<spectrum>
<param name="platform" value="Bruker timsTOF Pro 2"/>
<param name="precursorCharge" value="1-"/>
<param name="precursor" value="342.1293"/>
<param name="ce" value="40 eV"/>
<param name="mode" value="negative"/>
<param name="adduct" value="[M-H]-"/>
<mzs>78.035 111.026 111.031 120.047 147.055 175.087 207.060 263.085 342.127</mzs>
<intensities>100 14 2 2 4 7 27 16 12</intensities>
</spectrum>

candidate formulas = C18H21N3O2S (+3.3 ppm), C17H23ClFNO3 (+4.4 ppm), C13H27FNO4PS (-4.9 ppm), C23H21NS (-8.4 ppm); 58 CHNOPSFCl formulas within 10 ppm
formula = C18H21N3O2S
fragments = 263.085 C13H15N2O2S-; 207.060 C10H11N2OS-; 175.087 C10H11N2O-; 111.026 C6H7S-; 78.035 C5H4N-
rdbe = 10
smiles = CCc1ccsc1C(=O)N1CCC(NC(=O)c2cccnc2)CC1
